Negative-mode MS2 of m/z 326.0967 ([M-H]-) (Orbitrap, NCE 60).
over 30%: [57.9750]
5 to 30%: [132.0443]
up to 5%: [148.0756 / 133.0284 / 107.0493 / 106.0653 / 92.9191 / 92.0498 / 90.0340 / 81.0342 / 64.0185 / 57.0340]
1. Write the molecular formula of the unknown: C17H17N3O2S
2. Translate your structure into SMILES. CC1=C(C(=O)Nc2ccccc2)C(c2ccc(C)o2)NC(=S)N1
